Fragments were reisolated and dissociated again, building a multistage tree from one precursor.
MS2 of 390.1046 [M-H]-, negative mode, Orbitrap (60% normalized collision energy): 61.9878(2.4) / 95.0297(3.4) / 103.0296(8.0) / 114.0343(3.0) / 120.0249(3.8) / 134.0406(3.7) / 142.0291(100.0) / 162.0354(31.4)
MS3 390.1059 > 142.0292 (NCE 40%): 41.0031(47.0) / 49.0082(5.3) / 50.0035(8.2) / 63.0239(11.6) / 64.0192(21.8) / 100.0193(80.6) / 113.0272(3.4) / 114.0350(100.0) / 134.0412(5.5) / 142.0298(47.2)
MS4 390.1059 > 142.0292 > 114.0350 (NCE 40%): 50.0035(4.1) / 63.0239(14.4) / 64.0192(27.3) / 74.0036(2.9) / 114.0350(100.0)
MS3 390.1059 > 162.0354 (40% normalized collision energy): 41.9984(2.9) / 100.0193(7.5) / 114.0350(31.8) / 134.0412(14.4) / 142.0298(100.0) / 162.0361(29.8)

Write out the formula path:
C22H14F2N3O2- -(C13H10F2N2O)-> C9H4NO- -(CO)-> C8H4N-
C22H14F2N3O2- -(C10H10F2N2O2)-> C12H4N-
Molecular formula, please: C22H15F2N3O2
Top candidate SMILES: O=C(NC(c1cccc(F)c1)c1ccccn1)c1cc(=O)[nH]c2ccc(F)cc12
